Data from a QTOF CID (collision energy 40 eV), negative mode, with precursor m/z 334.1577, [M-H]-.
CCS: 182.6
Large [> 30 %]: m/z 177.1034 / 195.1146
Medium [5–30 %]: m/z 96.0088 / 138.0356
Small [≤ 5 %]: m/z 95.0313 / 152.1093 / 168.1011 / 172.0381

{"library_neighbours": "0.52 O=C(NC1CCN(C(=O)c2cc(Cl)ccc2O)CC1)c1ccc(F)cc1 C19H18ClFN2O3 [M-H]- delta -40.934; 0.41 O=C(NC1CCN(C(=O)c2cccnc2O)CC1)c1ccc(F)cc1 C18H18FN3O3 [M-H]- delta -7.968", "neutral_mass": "335.1645", "candidate_formulas": "C18H26NO3P (-0.2 ppm), C17H22FN3O3 (+1.4 ppm), C15H27FNO4P (-3.6 ppm), C25H21N (-7.2 ppm); 35 CHNOPSFCl formulas within 10 ppm", "formula": "C17H22FN3O3", "fragments": "177.1034 C10H13N2O-; 168.1011 C9H14NO2-; 138.0356 C7H5FNO-; 96.0088 C4H2NO2-; 95.0313 C6H4F-", "smiles": "NC(=O)CC(NC(=O)c1ccccc1F)C(=O)NC1CCCCC1"}
